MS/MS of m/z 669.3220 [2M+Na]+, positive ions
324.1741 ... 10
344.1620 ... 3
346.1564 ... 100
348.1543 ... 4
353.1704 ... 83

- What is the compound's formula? C16H25N3O2S
- What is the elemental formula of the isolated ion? C32H50N6NaO4S2+
- Instrument: Bruker timsTOF Pro 2
- Collision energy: 20 eV
- Collision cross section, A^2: 256.5
